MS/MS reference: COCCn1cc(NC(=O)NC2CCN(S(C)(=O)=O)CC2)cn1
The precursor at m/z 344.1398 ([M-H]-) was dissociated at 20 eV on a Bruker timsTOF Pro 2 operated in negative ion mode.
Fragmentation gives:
78.9855 54 | 147.0210 11 | 147.0245 14 | 177.0685 21 | 203.0447 24 | 203.0501 100 | 203.0558 25 | 344.1355 13
